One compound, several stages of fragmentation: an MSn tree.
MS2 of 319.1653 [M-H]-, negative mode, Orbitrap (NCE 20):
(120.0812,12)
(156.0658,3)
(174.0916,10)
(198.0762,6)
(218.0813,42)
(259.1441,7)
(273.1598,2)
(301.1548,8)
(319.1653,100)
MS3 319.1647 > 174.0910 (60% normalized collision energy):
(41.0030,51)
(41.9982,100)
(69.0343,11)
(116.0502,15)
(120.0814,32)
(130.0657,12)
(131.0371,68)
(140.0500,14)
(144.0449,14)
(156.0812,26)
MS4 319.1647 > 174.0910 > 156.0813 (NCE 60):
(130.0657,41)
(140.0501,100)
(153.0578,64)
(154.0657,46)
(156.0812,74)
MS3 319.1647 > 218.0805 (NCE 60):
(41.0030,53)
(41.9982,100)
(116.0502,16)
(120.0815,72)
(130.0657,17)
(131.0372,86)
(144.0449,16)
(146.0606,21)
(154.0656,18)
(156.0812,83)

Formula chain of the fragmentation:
C17H23N2O4- -(C5H11NO)-> C12H12NO3-
{"formula": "C17H24N2O4", "smiles": "CCc1ccccc1NC(=O)CC(NCC1CCCO1)C(=O)O"}
